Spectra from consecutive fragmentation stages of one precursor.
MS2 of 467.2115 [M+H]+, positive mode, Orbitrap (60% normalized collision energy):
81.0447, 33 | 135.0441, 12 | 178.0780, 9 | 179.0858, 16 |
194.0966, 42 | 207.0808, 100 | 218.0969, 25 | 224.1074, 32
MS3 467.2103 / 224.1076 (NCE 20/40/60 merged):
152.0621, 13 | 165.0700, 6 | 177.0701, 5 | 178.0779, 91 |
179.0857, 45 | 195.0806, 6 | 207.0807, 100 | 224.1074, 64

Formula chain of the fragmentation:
C25H31N4O3S+, minus C10H17N3O2S gives C15H14NO+
Q: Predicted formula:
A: C25H30N4O3S
Q: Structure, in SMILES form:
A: COC(=O)C(CCSC)NC(=O)c1ccc(CNCc2cnc[nH]2)cc1-c1ccccc1C
